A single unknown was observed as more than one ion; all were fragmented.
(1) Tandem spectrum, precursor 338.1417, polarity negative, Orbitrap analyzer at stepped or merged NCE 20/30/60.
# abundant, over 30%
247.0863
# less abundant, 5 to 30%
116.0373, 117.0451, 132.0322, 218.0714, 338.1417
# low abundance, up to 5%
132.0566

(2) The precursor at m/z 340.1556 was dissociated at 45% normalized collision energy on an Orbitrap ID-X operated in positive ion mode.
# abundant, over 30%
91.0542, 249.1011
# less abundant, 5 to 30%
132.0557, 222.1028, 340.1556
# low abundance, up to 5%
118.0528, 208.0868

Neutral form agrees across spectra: 339.1490 from 338.1417 as [M-H]-; 339.1483 from 340.1556 as [M+H]+.
Question: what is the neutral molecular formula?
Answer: C21H17N5
Question: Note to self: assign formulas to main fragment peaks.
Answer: from the [M+H]+ precursor, 249.1011 C14H11N5+, 91.0542 C7H7+
Question: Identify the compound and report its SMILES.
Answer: c1ccc(Cn2c3ccccc3n3c(Nc4ccccc4)nnc23)cc1
